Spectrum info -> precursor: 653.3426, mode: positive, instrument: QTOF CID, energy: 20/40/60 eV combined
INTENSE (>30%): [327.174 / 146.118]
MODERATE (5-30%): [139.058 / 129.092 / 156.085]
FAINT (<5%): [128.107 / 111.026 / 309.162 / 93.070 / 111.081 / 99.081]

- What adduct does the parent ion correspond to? [2M+H]+
- Anyone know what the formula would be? C16H26N2O3S
- Which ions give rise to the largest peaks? 156.085 C8H14NS+, 146.118 C7H16NO2+, 139.058 C8H11S+, 129.092 C7H13O2+, 128.107 C7H14NO+
- What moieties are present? alcohol, urea, thiophene
- Assigned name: 1-{[4-(hydroxymethyl)oxan-4-yl]methyl}-3-[1-(5-methylthiophen-2-yl)propan-2-yl]urea
- Structure, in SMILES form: C(=O)(NCC1(CO)CCOCC1)NC(C)Cc1ccc(C)s1
